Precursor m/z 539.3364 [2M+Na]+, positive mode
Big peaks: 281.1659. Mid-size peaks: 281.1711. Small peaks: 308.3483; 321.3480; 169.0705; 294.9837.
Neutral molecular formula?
C16H22N2O
Rings/DBs:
7
Which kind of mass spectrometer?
Bruker timsTOF Pro 2
CE:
20 eV
Collision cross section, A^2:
244.6
